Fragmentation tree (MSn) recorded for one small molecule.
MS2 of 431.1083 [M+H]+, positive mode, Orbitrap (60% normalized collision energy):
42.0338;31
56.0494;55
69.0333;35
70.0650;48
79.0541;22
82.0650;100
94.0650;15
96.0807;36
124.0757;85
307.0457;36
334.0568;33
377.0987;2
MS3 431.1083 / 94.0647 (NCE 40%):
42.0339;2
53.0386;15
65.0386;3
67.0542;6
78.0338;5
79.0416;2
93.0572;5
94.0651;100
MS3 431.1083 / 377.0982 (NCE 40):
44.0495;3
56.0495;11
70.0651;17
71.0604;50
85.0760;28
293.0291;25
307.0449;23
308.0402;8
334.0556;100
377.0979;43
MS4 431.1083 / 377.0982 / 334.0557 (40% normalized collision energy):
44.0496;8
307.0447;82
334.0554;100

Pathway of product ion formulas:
C21H18ClF2N4O2+, minus C15H10ClF2N3O2 gives C6H8N+
C21H18ClF2N4O2+, minus C3H2O gives C18H16ClF2N4O+, minus C2H5N gives C16H11ClF2N3O+
1. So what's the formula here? C21H17ClF2N4O2
2. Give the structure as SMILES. C=CC(=O)N1CCN(c2ncnc3c(F)c(-c4c(O)cccc4F)c(Cl)cc23)CC1
